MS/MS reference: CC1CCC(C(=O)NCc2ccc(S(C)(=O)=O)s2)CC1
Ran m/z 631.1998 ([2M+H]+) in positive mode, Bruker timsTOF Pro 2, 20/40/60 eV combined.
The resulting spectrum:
- 97.102 | 16 = C7H13+
- 113.006 | 9
- 125.097 | 10 = C8H13O+
- 126.129 | 3 = C8H16N+
- 174.989 | 15 = C6H7O2S2+
- 316.104 | 100 = C14H22NO3S2+
Collision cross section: 233.9
